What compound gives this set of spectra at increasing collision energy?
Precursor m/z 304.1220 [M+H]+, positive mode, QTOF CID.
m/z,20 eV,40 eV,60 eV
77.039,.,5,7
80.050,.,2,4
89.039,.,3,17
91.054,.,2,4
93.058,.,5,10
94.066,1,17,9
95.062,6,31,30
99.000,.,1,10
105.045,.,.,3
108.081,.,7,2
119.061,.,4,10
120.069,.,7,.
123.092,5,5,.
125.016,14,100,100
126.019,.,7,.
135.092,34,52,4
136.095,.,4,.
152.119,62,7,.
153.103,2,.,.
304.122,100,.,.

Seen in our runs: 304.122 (C16H19ClN3O+) tops the low-energy scan, 125.016 (C7H6Cl+) tops the high-energy scan.
Question: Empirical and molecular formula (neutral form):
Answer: C16H18ClN3O
Question: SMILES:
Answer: Cn1cc(CC2CN(C(=O)Cc3ccc(Cl)cc3)C2)cn1
